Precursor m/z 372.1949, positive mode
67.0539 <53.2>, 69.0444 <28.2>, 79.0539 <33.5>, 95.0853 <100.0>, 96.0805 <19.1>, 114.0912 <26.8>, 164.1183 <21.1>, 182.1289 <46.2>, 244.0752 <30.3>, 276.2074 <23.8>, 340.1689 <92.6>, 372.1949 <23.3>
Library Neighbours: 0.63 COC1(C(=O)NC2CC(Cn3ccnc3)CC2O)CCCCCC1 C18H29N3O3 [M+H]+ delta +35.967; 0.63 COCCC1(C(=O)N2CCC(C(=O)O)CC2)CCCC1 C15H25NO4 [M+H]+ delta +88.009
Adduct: [M+H]+
Formula: C17H29N3O4S
Precursor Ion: C17H30N3O4S+
Fragments: 340.1689 C16H26N3O3S+; 244.0752 C9H14N3O3S+; 182.1289 C9H16N3O+; 114.0912 C6H12NO+; 95.0853 C7H11+; 79.0539 C6H7+; 69.0444 C3H5N2+; 67.0539 C5H7+
Rdbe: 5
Smiles: COC1(CS(=O)(=O)NC2CC(Cn3cccn3)CC2O)CCCCC1
Instrument: Orbitrap ID-X
Collision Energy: stepped or merged NCE 15/20/60
